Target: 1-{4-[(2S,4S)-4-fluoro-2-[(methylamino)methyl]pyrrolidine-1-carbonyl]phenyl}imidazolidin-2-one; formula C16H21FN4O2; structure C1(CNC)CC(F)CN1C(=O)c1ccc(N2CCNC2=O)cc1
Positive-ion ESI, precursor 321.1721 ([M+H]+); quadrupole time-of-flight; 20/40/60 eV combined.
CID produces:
Intense (above 30% of base peak) at m/z 189.0669.
Moderate (5-30%) at m/z 105.0576,161.0713,290.1308,321.1728.
Faint (below 5%) at m/z 91.0546,117.0577,118.0658.
CCS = 181.9
